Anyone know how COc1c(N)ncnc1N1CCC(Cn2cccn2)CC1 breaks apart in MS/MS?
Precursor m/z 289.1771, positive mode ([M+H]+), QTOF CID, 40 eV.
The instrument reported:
96.0814	79	C6H10N+
111.0432	49
126.0546	43	C4H6N4O+
153.0777	74	C6H9N4O+
177.0780	64	C8H9N4O+
191.0935	51	C9H11N4O+
206.1170	100	C10H14N4O+
221.1407	47	C11H17N4O+
Collision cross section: 161.3
